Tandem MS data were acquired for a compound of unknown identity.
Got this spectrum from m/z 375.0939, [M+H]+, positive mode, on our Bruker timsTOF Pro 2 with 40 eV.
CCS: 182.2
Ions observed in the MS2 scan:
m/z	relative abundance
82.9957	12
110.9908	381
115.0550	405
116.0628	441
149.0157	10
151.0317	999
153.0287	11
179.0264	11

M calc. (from [M+H]+): 375.0939 - 1.0073 = 374.0866 Da
Taking C19H19ClN2O2S from the 156 candidates at 10 ppm (+2.8 ppm error, RDBE 11).
Annotated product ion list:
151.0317 C7H7N2S+, loss of C12H13ClO2
116.0628 C9H8+, loss of C10H12ClN2O2S
115.0550 C9H7+, loss of C10H13ClN2O2S
110.9908 C5H3OS+, loss of C14H17ClN2O
Proposed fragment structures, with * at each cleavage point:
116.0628 *c1cccc(C2(*)CC2)c1
115.0550 *c1cccc(C2(*)CC2)c1
110.9908 *C(=O)c1ccsc1
Assigned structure O=C(c1ccsc1)N1CCN(C(=O)C2(c3cccc(Cl)c3)CC2)CC1; molecular formula C19H19ClN2O2S.
